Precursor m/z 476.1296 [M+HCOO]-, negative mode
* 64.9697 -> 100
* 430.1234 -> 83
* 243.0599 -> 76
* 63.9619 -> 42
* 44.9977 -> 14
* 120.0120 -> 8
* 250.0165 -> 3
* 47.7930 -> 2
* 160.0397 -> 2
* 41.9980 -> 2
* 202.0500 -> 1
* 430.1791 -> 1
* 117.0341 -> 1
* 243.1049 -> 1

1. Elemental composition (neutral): C21H22FN3O4S
2. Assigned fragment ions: 430.1234 C21H21FN3O4S-; 120.0120 C3H6NO2S-; 64.9697 HO2S-; 63.9619 O2S-
3. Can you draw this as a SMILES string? O=C(NCCS(=O)(=O)N1CCN(c2ccccc2F)CC1)c1cc2ccccc2o1
4. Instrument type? Orbitrap ID-X
5. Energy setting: stepped or merged NCE 15/20/60
